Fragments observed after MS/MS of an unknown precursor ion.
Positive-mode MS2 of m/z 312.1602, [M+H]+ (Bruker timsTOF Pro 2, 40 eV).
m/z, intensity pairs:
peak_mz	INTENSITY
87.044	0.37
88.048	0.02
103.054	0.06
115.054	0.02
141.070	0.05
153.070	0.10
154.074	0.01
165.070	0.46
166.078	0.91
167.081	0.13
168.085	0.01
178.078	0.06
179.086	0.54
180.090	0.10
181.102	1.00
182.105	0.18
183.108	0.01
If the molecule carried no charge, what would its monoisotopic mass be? 311.1521. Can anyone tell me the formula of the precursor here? C19H22NO3+. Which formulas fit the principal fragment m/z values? 181.102 C14H13+; 179.086 C14H11+; 166.078 C13H10+; 165.070 C13H9+; 87.044 C4H7O2+. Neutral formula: C19H21NO3. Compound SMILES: O=C(NCCc1cccc(-c2ccccc2)c1)C1COCCO1.
